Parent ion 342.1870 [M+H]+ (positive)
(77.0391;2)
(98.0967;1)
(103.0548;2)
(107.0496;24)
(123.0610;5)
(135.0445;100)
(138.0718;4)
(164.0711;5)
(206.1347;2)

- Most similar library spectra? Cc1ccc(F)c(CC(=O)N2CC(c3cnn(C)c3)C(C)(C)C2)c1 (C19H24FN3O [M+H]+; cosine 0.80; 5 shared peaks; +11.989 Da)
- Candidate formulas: C12H26F2N5O2P (+1.5 ppm), C21H24FNO2 (+1.8 ppm), C10H24FN7O5 (-7.5 ppm), C18H28FNO2S (-8.1 ppm), C19H23F4N (+9.0 ppm); 35 CHNOPSFCl formulas within 10 ppm
- What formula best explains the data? C21H24FNO2
- Which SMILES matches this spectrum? c1c(F)cccc1CCN(Cc1ccc(C(=O)O)cc1)C1CCCC1
- MS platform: Bruker timsTOF Pro 2
- CE: 40 eV
- CCS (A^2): 179.4
